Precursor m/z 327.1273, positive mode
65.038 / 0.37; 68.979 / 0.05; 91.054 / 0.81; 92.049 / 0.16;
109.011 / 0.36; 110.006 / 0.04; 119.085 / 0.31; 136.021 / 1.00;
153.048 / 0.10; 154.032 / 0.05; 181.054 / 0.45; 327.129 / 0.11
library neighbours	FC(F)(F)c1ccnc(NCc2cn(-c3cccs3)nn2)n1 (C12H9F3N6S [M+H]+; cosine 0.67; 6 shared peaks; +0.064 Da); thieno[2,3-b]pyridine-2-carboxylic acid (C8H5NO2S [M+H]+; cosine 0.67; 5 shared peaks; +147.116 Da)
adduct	[M+H]+
formula	C17H18N4OS
rdbe	11
smiles	CCC(C(=O)NCc1cn(-c2cccs2)nn1)c1ccccc1
instrument	Orbitrap ID-X, MSn scans merged into one pseudo-MS2
collision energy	merged NCE 20/30/40/60
